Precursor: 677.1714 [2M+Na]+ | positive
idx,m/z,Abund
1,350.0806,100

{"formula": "C18H14FNO4", "rdbe": "12", "instrument": "Bruker timsTOF Pro 2", "collision_energy": "60 eV", "ccs": "236.1"}
